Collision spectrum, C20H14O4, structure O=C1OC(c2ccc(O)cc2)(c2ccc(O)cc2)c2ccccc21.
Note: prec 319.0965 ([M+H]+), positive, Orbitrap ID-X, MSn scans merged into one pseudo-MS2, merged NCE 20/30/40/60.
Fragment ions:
major (>30%)	225.055 [C14H9O3+]
moderate (5-30%)	105.033 [C7H5O+] 115.054 121.028 [C7H5O2+] 141.070 169.065 [C12H9O+] 197.060 [C13H9O2+] 319.096 [C20H15O4+]
